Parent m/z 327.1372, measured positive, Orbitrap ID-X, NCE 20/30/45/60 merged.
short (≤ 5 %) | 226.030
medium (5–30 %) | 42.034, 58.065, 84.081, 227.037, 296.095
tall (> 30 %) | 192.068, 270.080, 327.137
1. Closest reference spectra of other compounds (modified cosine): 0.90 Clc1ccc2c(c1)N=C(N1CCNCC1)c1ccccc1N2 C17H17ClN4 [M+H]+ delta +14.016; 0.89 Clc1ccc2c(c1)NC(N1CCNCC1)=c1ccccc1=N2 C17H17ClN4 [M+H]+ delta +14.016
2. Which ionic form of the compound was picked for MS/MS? [M+H]+
3. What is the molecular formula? C18H19ClN4
4. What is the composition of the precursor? C18H20ClN4+
5. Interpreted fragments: 270.080 C15H13ClN3+, 192.068 C13H8N2+, 84.081 C5H10N+
6. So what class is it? Benzodiazepines / Dibenzodiazepines
7. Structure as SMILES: c1c(Cl)ccc2c1N=C(N1CCN(C)CC1)c1ccccc1N2
8. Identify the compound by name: clozapine
